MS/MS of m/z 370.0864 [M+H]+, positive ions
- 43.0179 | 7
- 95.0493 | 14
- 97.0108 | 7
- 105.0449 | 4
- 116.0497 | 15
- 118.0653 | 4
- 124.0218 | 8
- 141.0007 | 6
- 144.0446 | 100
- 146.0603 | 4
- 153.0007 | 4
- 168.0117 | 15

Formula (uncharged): C18H15N3O4S. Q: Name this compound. 5-{N-[(5-methyl-3-phenyl-4-isoxazolyl)carbonyl]ethanehydrazonoyl}-2-thiophenecarboxylic acid. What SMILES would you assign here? CC(=NNC(=O)c1c(-c2ccccc2)noc1C)c1ccc(C(=O)O)s1. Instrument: Orbitrap ID-X. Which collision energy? NCE 60%.
